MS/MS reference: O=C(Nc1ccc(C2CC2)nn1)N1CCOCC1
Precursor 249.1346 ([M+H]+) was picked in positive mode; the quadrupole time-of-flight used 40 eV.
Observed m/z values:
70.0290=24 77.0390=3 78.0335=3 79.0293=4 88.0756=6 92.0500=14 94.0657=3 107.0244=3 107.0608=3 114.0557=15 117.0456=4 119.0614=16 121.0402=3 135.0559=9 136.0509=7 162.0668=100
CCS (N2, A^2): 159.0
